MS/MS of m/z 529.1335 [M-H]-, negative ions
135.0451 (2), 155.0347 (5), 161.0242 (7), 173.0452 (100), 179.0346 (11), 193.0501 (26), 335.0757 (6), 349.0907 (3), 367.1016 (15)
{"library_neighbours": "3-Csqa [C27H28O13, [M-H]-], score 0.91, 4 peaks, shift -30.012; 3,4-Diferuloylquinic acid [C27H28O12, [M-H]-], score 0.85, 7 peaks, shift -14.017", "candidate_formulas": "C15H19F5N10O6 (-0.3 ppm), C28H28F2O4S2 (+2.0 ppm), C26H26O12 (-3.1 ppm); 294 CHNOPSFCl formulas within 5 ppm", "formula": "C26H26O12", "precursor_ion": "C26H25O12-", "rdbe": "14", "smiles": "COc1ccc(C=CC(=O)OC2C(O)CC(O)(C(=O)O)CC2OC(=O)C=Cc2ccc(O)c(O)c2)cc1O", "instrument": "Orbitrap ID-X", "collision_energy": "NCE 30%"}
